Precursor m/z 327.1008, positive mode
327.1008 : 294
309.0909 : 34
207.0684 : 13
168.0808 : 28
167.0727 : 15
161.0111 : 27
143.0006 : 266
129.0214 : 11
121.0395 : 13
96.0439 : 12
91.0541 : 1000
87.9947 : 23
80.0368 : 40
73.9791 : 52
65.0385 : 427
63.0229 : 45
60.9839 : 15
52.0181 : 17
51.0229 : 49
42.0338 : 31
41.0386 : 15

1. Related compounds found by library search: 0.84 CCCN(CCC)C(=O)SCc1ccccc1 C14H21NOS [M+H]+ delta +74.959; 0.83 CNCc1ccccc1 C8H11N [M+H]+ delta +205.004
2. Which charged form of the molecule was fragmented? [M+H]+
3. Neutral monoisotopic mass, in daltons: 326.0934
4. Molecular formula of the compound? C17H15ClN4O
5. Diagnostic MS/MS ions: 91.0541 = benzyl/tropylium
6. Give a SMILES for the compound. Cn1cc(Cl)c(C(=O)N(Cc2ccccc2)c2ccccn2)n1
7. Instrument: Orbitrap ID-X, MSn scans merged into one pseudo-MS2
8. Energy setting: stepped or merged NCE 20/30/40/60
